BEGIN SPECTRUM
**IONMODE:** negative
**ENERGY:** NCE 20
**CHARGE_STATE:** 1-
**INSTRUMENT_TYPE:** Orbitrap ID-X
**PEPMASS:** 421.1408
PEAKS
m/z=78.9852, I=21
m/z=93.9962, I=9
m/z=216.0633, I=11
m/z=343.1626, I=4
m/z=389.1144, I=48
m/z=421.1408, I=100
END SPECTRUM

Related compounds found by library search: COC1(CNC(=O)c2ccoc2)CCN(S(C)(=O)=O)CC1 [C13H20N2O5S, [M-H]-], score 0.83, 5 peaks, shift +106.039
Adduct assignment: [M-H]-
What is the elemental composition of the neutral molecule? C18H25F3N2O4S
Assign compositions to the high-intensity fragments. 389.1144 C17H20F3N2O3S-; 343.1626 C17H22F3N2O2-; 93.9962 CH4NO2S-; 78.9852 CH3O2S-
2D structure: c1(CCC(=O)NCC2(OC)CCN(S(C)(=O)=O)CC2)ccc(C(F)(F)F)cc1
